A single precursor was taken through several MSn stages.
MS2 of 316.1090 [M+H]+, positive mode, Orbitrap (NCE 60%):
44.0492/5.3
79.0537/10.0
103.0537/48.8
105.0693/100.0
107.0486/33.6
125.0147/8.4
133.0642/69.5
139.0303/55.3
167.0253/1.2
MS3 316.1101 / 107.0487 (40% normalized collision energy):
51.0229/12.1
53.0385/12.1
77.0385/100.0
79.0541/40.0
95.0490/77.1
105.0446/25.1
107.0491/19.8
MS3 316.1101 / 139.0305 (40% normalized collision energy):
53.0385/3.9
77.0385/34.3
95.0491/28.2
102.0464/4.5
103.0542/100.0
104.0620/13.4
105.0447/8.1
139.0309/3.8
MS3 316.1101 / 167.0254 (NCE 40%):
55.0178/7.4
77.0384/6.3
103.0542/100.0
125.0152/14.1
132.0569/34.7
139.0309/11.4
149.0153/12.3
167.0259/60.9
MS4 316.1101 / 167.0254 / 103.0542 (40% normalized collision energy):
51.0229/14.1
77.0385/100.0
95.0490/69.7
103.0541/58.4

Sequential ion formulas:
C18H19ClNO2+, minus C11H12ClNO gives C7H7O+
C18H19ClNO2+, minus C10H11NO2 gives C8H8Cl+
C18H19ClNO2+, minus C9H11NO gives C9H8ClO+, minus CHClO gives C8H7+
Candidate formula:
C18H18ClNO2
Compound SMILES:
O=C(CCc1cccc(Cl)c1)NCC1COc2ccccc21
